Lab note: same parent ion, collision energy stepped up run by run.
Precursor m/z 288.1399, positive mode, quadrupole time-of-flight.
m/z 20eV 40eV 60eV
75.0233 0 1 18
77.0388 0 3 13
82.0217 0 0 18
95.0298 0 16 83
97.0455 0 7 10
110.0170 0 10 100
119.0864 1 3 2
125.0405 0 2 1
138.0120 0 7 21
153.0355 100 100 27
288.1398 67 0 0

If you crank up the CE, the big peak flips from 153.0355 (C8H6FO2+) to 110.0170 (C6H3FO+).
1. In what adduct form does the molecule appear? [M+H]+
2. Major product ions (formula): 153.0355 C8H6FO2+; 138.0120 C7H3FO2+; 110.0170 C6H3FO+; 97.0455 C6H6F+; 95.0298 C6H4F+; 82.0217 C5H3F+; 77.0388 C6H5+; 75.0233 C6H3+
3. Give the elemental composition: C17H18FNO2
4. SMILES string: COc1ccc(F)cc1C(=O)Nc1c(C)cc(C)cc1C
